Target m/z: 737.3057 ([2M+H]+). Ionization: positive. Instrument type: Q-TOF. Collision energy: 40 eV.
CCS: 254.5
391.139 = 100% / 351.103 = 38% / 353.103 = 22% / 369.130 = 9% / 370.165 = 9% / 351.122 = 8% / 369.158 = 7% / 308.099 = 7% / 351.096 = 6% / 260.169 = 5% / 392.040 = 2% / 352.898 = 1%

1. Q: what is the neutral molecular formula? C19H20N4O4
